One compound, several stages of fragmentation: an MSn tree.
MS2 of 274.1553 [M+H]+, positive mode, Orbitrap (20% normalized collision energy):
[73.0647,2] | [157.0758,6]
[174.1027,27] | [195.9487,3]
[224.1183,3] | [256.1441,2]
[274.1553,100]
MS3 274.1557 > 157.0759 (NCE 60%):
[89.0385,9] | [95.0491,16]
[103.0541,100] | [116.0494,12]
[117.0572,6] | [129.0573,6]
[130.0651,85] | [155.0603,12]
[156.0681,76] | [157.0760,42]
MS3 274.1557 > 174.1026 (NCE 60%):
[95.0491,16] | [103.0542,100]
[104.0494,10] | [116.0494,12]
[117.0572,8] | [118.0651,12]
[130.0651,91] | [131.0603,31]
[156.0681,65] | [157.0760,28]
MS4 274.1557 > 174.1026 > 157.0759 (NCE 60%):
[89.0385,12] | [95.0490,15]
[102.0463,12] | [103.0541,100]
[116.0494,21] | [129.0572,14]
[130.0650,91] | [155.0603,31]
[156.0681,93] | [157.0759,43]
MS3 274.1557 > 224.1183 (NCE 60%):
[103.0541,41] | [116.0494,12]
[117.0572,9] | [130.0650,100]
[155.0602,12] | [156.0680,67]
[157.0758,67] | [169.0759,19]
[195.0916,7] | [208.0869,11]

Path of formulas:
C15H20N3O2+ -(C5H11NO2)-> C10H9N2+
C15H20N3O2+ -(C5H8O2)-> C10H12N3+ -(H3N)-> C10H9N2+
C15H20N3O2+ -(CH6O2)-> C14H14N3+
Formula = C15H19N3O2
Smiles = COCC(C)C(=O)NCc1ccccc1-n1ccnc1
